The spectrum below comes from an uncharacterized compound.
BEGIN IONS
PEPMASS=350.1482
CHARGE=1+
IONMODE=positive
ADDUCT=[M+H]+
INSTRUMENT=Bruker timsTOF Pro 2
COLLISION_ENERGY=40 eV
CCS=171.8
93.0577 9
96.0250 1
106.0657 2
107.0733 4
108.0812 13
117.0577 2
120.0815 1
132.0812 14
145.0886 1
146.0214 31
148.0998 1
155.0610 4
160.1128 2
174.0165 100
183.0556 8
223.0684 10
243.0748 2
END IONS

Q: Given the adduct [M+H]+, what is the neutral mass? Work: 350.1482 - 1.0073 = 349.1409 Da.
Accurate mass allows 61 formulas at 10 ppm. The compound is C18H18F3N3O (+2.1 ppm, 10 rings plus double bonds).
Formulas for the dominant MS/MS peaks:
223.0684 C11H9F2N2O+, loss of C7H10FN
174.0165 C7H3F3NO+, loss of C11H16N2
146.0214 C6H3F3N+, loss of C12H16N2O
132.0812 C9H10N+, loss of C9H9F3N2O
108.0812 C7H10N+, loss of C11H9F3N2O
In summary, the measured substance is CN(c1ccccc1)C1CCN(C(=O)c2cccnc2C(F)(F)F)C1, of composition C18H18F3N3O.
